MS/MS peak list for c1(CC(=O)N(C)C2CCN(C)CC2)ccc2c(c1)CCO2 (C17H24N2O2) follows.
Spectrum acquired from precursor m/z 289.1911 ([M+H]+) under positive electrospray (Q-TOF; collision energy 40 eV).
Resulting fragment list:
30-100%: 98.097	133.065 | 5-30%: 70.066 | 0-5%: 96.081	105.070	129.139
